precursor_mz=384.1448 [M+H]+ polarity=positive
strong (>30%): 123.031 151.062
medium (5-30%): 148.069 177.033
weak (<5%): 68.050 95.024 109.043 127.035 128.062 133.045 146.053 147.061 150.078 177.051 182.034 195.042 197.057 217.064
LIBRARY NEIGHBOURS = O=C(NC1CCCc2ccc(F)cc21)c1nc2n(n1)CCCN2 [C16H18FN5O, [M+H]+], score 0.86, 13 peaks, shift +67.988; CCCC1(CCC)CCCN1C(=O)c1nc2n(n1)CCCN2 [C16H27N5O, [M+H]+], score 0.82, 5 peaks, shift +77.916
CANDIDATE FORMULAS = C16H24F3NO4S (-0.8 ppm), C17H17F4N5O (+1.6 ppm), C12H26ClF3N3O3P (+6.0 ppm), C10H23F2N3O10 (+6.2 ppm), C17H17N7O4 (+8.7 ppm); 100 CHNOPSFCl formulas within 10 ppm
FORMULA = C17H17F4N5O
FRAGMENTS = 177.051 C11H7F2+, 151.062 C6H7N4O+, 123.031 C4H3N4O+
SMILES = O=C(c1nc2n(n1)CCCN2)N1CCCC1c1cccc(C(F)(F)F)c1F
INSTRUMENT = Bruker timsTOF Pro 2
COLLISION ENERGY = 60 eV
CCS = 179.7
